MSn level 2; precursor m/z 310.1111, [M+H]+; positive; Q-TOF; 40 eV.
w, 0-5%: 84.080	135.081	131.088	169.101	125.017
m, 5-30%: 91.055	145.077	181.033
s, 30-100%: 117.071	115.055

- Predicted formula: C15H19NO4S
- What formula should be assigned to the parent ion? C15H20NO4S+
- Main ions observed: 117.071 C9H9+; 115.055 C9H7+; 91.055 C7H7+
- Structurally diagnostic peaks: 91.055 = benzyl/tropylium
- SMILES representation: O=C(O)CN(C1CCC1)S(=O)(=O)c1ccc2c(c1)CCC2
